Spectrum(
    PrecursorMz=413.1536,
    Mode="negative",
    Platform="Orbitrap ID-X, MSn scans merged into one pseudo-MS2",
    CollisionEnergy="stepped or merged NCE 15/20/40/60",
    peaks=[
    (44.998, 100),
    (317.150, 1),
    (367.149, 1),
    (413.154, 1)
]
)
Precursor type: [M+HCOO]-. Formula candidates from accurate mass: C10H24ClF3N6O3 (+0.9 ppm), C18H22F2N2O4 (+1.7 ppm), C13H26ClFN6OS (-2.0 ppm), C14H27ClFN4O2P (+2.7 ppm); 39 CHNOPSFCl formulas within 5 ppm. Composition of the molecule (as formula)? C18H22F2N2O4. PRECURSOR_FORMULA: C19H23F2N2O6-. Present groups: amide, methoxy, benzene ring, piperidine. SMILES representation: COc1ccc(C(=O)N2CCC(NC(=O)C3CC3)CC2)cc1OC(F)F.
